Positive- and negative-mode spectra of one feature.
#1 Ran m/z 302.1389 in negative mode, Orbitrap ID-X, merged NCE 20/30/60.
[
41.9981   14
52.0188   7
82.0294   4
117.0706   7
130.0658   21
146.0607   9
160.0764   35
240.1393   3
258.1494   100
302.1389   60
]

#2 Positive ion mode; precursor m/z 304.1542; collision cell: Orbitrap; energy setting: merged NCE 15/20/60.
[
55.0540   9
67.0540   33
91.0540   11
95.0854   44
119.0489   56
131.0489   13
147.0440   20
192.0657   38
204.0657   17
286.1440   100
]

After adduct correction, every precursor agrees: 303.1462 from 302.1389 as [M-H]-, 303.1469 from 304.1542 as [M+H]+.
Formula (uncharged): C17H21NO4
Q: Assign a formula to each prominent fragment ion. from the [M-H]- precursor, 258.1494 C16H20NO2-; 160.0764 C10H10NO-; 146.0607 C9H8NO-; 130.0658 C9H8N-; 41.9981 CNO-
Output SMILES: O=C1OC(C(=O)NCC2(O)CCCCC2)Cc2ccccc21
